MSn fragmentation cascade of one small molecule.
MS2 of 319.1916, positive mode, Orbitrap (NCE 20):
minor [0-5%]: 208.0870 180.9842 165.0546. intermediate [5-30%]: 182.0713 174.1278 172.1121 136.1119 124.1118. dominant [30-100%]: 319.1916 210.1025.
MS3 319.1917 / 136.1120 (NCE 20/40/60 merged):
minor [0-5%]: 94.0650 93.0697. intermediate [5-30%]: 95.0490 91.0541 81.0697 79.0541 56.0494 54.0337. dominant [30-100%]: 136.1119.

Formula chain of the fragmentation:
C20H23N4+, minus C11H9N3 gives C9H14N+
State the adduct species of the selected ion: [M+H]+. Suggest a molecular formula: C20H22N4. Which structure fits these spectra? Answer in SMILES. N#Cc1cc(N2CC(N3CC4CCCC4C3)C2)nc2ccccc12.
